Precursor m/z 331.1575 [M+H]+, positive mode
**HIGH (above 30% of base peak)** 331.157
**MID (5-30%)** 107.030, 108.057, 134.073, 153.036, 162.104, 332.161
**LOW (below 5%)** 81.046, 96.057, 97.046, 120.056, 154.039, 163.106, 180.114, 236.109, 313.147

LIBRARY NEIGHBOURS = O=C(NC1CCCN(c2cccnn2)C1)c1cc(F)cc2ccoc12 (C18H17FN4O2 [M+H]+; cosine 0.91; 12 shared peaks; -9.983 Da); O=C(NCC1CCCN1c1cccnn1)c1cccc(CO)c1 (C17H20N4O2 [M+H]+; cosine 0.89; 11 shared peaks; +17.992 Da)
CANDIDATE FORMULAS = C18H23N2O2P (+1.5 ppm), C17H19FN4O2 (+3.1 ppm), C9H24ClFN8S (-4.5 ppm), C14H20F6N2 (-8.6 ppm), C15H27N2O2PS (-8.7 ppm); 49 CHNOPSFCl formulas within 10 ppm
FORMULA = C17H19FN4O2
SMILES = O=C(NC1CCCN(c2cccnn2)C1)c1ccc(CO)c(F)c1
INSTRUMENT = Bruker timsTOF Pro 2
COLLISION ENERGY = stepped 20/40/60 eV
CCS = 179.3
